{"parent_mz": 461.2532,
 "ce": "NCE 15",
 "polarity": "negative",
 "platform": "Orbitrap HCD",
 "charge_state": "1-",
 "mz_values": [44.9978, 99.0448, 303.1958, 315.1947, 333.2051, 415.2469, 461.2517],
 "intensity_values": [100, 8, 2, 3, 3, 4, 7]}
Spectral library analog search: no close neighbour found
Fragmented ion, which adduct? [M+HCOO]-
Write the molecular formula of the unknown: C25H36O5
PRECURSOR_FORMULA: C26H37O7-
Based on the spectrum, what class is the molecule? Diterpenoids
NP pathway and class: Terpenoids; Sesquiterpenoids
Which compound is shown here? vibsanin B
What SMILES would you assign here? OCC1=CCC(C)(CCC=C(C)C)C=CC(OC(=O)C=C(C)C)C(C)(O)C=CC1=O
